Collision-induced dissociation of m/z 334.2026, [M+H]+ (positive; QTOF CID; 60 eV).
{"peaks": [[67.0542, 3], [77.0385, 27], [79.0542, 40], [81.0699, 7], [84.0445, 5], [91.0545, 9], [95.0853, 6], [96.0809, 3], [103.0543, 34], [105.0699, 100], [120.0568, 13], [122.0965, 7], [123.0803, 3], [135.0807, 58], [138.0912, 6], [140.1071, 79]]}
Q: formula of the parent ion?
C19H28NO4+
Formula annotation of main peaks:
140.1071 C8H14NO+; 135.0807 C9H11O+; 120.0568 C8H8O+; 105.0699 C8H9+; 103.0543 C8H7+; 91.0545 C7H7+; 79.0542 C6H7+; 77.0385 C6H5+
Calculated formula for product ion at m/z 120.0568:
C8H8O+
Mass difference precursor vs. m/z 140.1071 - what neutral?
C11H14O3
Which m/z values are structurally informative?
91.0545 = benzyl/tropylium; 77.0385 = phenyl
Identify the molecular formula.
C19H27NO4
What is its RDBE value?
7
What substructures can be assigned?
carboxylic acid, amide, methoxy, benzene ring, piperidine
Q: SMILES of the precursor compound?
COc1ccccc1C(C)CC(=O)N1CCCCC1CCC(=O)O
